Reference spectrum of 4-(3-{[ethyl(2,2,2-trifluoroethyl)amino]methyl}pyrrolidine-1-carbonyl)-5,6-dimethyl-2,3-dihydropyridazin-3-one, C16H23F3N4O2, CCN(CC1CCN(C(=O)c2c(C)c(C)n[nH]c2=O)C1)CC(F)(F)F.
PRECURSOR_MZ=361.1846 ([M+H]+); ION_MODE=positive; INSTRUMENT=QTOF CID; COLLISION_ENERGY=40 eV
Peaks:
mz:84.081 int:11
mz:92.031 int:5
mz:95.049 int:9
mz:112.037 int:20
mz:140.069 int:87
mz:151.051 int:100
mz:180.077 int:8
mz:211.142 int:8
Collision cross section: 176.0
